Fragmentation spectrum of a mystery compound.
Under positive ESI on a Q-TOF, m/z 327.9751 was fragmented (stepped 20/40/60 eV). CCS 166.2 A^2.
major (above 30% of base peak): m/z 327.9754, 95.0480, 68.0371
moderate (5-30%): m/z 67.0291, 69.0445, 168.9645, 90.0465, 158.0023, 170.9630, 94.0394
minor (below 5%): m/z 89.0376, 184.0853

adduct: [M+H]+
precursor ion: C11H11BrN3O2S+
formula: C11H10BrN3O2S
groups: sulfonamide; benzene ring; aryl bromide
smiles: Cc1c(Br)cccc1S(=O)(=O)Nc1cnccn1
